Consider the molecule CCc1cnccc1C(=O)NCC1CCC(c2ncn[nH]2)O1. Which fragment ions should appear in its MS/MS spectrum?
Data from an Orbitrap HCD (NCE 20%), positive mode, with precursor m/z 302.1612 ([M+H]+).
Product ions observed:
mz 98.0348 abund 2 (C3H4N3O+)
mz 121.0647 abund 2
mz 134.0599 abund 20 (C8H8NO+)
mz 134.0713 abund 8 (C7H8N3+)
mz 151.0864 abund 3 (C8H11N2O+)
mz 152.0817 abund 31 (C7H10N3O+)
mz 284.1507 abund 10 (C15H18N5O+)
mz 302.1610 abund 100 (C15H20N5O2+)
